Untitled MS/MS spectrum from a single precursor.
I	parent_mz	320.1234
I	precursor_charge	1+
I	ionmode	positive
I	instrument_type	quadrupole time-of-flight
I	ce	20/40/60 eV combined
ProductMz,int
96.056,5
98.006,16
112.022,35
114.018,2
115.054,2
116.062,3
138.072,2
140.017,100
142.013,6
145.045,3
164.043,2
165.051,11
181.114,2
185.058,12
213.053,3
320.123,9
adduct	[M+H]+
neutral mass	319.1155
precursor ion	C16H19FN3OS+
fragments	145.045 C10H6F+; 140.017 C6H6NOS+; 112.022 C5H6NS+; 98.006 C4H4NS+
formula	C16H18FN3OS
rdbe	9
groups	amide; aniline nitrogen; benzene ring; piperazine; thiazole; aryl fluoride
smiles	O=C(CCc1nccs1)N1CCN(c2ccccc2F)CC1
